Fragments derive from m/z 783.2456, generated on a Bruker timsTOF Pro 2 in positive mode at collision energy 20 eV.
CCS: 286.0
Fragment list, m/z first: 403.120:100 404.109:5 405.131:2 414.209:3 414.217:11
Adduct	[2M+Na]+
Neutral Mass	380.1285
Formula	C20H17FN4O3
